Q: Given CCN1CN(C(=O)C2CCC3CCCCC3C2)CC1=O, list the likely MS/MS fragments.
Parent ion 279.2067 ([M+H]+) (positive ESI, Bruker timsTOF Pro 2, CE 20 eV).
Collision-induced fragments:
81.070 -> I=14 (C6H9+), 95.086 -> I=7 (C7H11+), 115.087 -> I=71 (C5H11N2O+), 135.118 -> I=2 (C10H15+), 137.133 -> I=48 (C10H17+), 165.129 -> I=3 (C11H17O+), 194.155 -> I=9 (C12H20NO+), 222.149 -> I=8 (C13H20NO2+), 279.207 -> I=100 (C16H27N2O2+)
